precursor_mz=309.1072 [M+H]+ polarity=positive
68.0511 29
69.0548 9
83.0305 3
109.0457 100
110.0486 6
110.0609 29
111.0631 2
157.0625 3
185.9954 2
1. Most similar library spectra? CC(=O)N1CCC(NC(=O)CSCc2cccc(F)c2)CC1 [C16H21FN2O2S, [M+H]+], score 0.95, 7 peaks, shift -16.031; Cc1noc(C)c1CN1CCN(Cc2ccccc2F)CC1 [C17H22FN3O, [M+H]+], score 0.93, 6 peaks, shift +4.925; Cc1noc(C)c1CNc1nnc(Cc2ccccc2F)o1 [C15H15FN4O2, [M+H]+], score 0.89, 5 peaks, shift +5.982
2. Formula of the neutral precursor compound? C15H17FN2O2S
3. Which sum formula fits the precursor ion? C15H18FN2O2S+
4. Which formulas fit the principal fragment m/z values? 109.0457 C7H6F+; 68.0511 C4H6N+
5. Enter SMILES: C(SCC(=O)NCc1ccc(F)cc1)c1c(C)noc1C
6. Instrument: Bruker timsTOF Pro 2
7. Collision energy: 60 eV
8. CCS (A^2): 161.0
